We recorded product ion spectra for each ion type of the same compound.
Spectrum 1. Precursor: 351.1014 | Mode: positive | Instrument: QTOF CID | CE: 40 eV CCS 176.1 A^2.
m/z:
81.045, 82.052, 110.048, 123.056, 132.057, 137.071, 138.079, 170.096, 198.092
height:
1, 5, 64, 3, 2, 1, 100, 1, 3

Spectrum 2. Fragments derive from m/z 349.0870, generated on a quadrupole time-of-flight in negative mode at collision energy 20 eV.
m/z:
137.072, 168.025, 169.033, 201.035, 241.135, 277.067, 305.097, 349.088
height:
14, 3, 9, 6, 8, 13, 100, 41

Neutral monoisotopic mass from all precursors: 350.0941 from 351.1014 as [M+H]+, 350.0943 from 349.0870 as [M-H]-.
Formula: C16H18N2O5S
Fragments: from the [M-H]- precursor, 305.097 C15H17N2O3S-, 277.067 C13H13N2O3S-, 169.033 C8H9O2S-, 168.025 C8H8O2S-, 137.072 C7H9N2O-
Smiles: CCn1cccc(NS(=O)(=O)c2cc(C)c(C)c(C(=O)O)c2)c1=O
